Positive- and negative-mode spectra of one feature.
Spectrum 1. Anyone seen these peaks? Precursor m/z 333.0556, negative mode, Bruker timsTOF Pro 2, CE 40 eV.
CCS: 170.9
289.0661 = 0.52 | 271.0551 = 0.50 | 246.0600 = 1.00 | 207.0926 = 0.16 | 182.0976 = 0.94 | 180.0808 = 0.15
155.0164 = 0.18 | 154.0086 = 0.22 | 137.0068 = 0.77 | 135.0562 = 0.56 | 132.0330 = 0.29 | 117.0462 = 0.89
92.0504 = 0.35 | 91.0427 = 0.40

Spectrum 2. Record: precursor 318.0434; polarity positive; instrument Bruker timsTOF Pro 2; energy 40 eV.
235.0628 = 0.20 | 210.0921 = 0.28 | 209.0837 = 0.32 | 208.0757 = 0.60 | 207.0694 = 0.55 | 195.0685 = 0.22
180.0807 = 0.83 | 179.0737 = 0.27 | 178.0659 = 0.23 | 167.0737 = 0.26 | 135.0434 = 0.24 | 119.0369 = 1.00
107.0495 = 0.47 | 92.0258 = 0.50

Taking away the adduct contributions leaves 334.0629 from 333.0556 as [M-H]-; 334.0627 from 318.0434 as [M+H-NH3]+.
Formula: C15H14N2O5S
Fragments: from the [M-H]- precursor, 289.0661 C14H13N2O3S-, 246.0600 C13H12NO2S-, 137.0068 C7H5OS-, 135.0562 C7H7N2O-, 117.0462 C7H5N2-
Smiles: Cc1ccc(C(=O)O)cc1S(=O)(=O)Nc1ccccc1C(N)=O
